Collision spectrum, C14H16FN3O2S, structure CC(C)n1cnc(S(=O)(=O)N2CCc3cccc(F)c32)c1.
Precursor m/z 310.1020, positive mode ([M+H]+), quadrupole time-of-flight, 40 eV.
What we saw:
**30-100%** 137.0642,136.0564
**0-5%** 114.9965,109.0455
Collision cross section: 168.9
